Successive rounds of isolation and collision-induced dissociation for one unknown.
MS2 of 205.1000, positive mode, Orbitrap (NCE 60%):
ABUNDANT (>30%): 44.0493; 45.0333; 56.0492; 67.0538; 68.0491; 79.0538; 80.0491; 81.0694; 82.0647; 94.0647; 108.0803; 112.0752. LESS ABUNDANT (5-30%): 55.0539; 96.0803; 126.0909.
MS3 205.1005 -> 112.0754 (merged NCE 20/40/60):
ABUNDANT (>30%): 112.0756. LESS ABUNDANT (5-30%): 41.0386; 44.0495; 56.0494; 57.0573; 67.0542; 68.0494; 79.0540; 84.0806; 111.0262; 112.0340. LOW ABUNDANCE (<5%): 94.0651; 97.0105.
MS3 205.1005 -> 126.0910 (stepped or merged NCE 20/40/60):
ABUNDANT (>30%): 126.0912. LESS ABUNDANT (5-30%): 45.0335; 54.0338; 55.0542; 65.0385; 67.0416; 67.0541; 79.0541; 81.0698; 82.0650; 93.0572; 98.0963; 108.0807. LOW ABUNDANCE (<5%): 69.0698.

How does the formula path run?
C8H17N2O2S+ -(C2H7NOS)-> C6H10NO+
C8H17N2O2S+ -(CH5NOS)-> C7H12NO+
Question: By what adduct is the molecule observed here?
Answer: [M+H]+
Question: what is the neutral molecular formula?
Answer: C8H16N2O2S
Question: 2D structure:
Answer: N=S1(=O)CCC2(CC1)CNCCO2
